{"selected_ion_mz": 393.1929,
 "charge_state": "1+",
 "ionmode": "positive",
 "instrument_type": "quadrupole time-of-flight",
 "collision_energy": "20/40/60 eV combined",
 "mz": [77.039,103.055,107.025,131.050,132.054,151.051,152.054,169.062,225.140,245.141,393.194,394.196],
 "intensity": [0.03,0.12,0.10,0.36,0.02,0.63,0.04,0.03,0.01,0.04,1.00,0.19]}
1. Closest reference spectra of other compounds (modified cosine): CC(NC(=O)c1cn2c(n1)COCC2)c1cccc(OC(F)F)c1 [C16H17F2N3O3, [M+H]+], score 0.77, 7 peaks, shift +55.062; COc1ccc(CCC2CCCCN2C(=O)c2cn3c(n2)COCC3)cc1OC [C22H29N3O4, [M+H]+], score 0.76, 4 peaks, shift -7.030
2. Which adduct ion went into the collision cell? [M+H]+
3. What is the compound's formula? C22H24N4O3
4. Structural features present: amide, benzene ring, piperidine, piperazine, imidazole
5. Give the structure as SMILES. c1c(C(=O)N2CC3CCC2CN3C(=O)c2ccc(C=C)cc2)nc2n1CCOC2
